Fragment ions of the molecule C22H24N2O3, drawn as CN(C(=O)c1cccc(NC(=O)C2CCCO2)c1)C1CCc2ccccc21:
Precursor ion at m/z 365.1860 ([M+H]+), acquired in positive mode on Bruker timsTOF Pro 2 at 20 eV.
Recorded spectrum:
S [30-100%]: 249.124 [C13H17N2O3+], 151.088 [C8H11N2O+]
M [5-30%]: 117.071 [C9H9+], 218.082 [C12H12NO3+]
W [0-5%]: 71.049 [C4H7O+]
